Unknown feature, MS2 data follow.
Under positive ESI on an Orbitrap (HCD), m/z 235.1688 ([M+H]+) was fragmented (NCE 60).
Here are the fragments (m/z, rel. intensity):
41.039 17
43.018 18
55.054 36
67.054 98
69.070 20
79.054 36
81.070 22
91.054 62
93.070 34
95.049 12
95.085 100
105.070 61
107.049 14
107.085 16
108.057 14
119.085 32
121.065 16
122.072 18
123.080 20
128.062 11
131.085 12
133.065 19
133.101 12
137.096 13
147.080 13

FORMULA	C15H22O2
NAME	(1s,3as,5ar,8as)-1,7,7-Trimethyl-1,2,3,3a,5a,6,7,8-Octahydrocyclopenta[c]pentalene-4-Carboxylic Acid
SMILES	CC1CCC2C(C(=O)O)=CC3CC(C)(C)CC132
